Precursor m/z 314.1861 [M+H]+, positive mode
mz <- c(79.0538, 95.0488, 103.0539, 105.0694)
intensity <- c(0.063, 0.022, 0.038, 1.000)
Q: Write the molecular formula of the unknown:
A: C18H23N3O2
Q: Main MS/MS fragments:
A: 105.0694 C8H9+, 103.0539 C8H7+, 79.0538 C6H7+
Q: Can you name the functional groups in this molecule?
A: amide, benzene ring, pyrazole
Q: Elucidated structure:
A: Cc1ccccc1Cn1nc(C)c(NC(=O)C2CCCO2)c1C
Q: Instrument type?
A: Orbitrap ID-X
Q: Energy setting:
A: 60% (normalized)
